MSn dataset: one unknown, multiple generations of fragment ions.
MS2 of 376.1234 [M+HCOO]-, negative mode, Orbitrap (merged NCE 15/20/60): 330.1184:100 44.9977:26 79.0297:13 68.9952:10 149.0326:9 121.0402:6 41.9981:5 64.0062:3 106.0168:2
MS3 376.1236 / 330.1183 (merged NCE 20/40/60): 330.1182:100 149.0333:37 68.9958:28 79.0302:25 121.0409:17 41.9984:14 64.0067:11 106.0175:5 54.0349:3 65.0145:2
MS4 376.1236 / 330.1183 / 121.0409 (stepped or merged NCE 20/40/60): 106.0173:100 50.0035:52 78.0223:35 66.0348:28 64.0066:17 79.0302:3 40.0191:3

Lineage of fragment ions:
C14H17F3N5O4-, minus CH2O2 gives C13H15F3N5O2-, minus C7H10F3N3O gives C6H5N2O-
FORMULA: C13H16F3N5O2
SMILES: c1(C(F)(F)F)cc(CNC(=O)C(OC)c2cnn(C)c2)n(C)n1
